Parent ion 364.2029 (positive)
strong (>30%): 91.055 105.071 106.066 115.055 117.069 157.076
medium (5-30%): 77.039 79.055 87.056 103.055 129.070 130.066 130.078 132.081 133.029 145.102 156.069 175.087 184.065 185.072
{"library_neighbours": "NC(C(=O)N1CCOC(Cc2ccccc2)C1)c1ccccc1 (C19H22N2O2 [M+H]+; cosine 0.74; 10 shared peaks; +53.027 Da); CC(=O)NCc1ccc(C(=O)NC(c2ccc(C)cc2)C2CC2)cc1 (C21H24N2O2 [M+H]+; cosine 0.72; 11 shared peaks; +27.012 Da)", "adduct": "[M+H]+", "candidate_formulas": "C20H30NO3P (-1.9 ppm), C22H25N3O2 (+2.6 ppm), C17H26ClN7 (+5.0 ppm), C11H27F2N5O6 (+7.4 ppm), C27H25N (-8.5 ppm); 42 CHNOPSFCl formulas within 10 ppm", "formula": "C22H25N3O2", "precursor_ion": "C22H26N3O2+", "fragments": "157.076 C10H9N2+, 130.066 C9H8N+, 117.069 C9H9+, 115.055 C9H7+, 106.066 C7H8N+, 105.071 C8H9+, 91.055 C7H7+, 79.055 C6H7+", "smiles": "c1ccc(C2(CNC(=O)N3CCNC(=O)C3c3ccccc3)CC2)c(C)c1", "instrument": "Bruker timsTOF Pro 2", "collision_energy": "60 eV", "ccs": "184.7"}
